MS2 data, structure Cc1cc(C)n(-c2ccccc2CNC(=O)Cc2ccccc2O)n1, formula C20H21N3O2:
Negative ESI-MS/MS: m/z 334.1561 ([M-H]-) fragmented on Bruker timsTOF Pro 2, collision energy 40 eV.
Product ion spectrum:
105.0346 2%
106.0427 4%
107.0507 100%
131.0382 2%
133.0300 43%
Ion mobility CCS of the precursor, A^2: 182.8
